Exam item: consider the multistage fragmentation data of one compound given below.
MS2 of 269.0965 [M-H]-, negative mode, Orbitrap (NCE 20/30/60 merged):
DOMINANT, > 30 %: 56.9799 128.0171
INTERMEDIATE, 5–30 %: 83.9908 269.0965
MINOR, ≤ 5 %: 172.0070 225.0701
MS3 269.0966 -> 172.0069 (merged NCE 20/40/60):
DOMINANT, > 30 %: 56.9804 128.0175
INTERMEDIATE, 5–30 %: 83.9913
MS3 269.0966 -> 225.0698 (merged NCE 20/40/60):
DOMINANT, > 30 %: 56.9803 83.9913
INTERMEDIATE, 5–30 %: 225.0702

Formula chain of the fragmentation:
C12H17N2O3S- -(C2H4O)-> C10H13N2O2S-
1. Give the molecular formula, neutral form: C12H18N2O3S
2. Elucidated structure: CC(O)c1ncc(C(=O)NC2(C)CCOCC2)s1
